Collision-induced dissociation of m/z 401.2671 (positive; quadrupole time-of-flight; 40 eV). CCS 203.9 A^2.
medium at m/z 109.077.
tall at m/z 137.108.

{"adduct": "[M+H]+", "candidate_formulas": "C20H37ClN4O2 (-1.7 ppm), C21H32N6O2 (+2.9 ppm), C16H33ClN10 (+5.0 ppm), C16H32F4N6O (+6.1 ppm), C21H34F6 (+8.4 ppm); 45 CHNOPSFCl formulas within 10 ppm", "formula": "C21H32N6O2", "smiles": "CCn1nc(C)c(CN2CCCC(n3ncc(N4CCOCC4)cc3=O)C2)c1C"}
